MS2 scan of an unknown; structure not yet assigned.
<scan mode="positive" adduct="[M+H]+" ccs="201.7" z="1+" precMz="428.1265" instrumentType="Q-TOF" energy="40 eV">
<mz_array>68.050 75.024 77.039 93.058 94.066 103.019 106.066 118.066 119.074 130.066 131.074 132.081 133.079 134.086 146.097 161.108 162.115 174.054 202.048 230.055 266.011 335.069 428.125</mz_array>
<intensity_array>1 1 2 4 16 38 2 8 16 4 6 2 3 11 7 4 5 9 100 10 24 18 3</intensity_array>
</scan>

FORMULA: C19H20F3N3O3S
SMILES: O=C(NCC(F)(F)F)c1ccc(S(=O)(=O)N2CCC(Nc3ccccc3)C2)cc1
